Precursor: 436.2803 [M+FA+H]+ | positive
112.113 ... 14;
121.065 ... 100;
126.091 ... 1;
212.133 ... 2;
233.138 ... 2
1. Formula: C22H35N3O3
2. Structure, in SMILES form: c1cc(CN2CCC(CNC(=O)N3CCCC3C(C)(C)O)CC2)ccc1OC
3. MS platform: Bruker timsTOF Pro 2
4. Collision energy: 40 eV
5. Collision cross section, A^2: 208.1
